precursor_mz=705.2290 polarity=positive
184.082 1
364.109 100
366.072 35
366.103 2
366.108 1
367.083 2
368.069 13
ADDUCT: [2M+Na]+
FORMULA: C18H19N3O2S
FRAGMENTS: 364.109 C18H19N3NaO2S+
INSTRUMENT: Bruker timsTOF Pro 2
COLLISION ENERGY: 40 eV
CCS: 252.6
